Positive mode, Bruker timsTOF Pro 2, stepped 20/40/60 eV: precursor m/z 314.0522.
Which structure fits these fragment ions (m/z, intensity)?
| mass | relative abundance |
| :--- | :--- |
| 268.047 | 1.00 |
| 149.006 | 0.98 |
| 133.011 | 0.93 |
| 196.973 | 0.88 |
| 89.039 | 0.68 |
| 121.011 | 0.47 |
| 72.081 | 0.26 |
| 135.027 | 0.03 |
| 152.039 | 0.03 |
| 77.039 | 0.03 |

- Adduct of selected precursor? [M+H]+
- What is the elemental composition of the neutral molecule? C13H15NO4S2
- Structural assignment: c1cccc2scc(S(=O)(=O)N(CC)C(C)C(=O)O)c12
- What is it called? 2-(N-ethyl-1-benzothiophene-3-sulfonamido)propanoic acid
